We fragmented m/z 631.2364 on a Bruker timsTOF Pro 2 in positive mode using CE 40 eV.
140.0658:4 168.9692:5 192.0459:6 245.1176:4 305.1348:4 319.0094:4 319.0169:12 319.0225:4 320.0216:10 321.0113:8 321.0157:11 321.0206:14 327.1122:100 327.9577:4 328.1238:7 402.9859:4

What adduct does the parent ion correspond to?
[2M+Na]+
Monoisotopic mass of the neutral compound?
304.1223
Which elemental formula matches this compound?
C16H17FN2O3
Note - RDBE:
9
Best-matching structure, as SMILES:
C1C(C(=O)NCCc2c[nH]c3ccc(F)cc23)C1C(=O)OC
